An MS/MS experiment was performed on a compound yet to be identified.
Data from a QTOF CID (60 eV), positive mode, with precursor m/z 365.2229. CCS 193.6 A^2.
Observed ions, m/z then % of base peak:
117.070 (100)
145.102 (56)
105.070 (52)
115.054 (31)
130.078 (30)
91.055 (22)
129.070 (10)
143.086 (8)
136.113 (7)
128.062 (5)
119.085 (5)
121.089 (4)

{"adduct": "[M+H]+", "precursor_ion": "C23H29N2O2+", "formula": "C23H28N2O2", "rdbe": "11", "groups": "amide, benzene ring", "smiles": "O=C(CNC(=O)C1(c2cccc(C)c2)CCC1)Nc1c(C)cc(C)cc1C"}
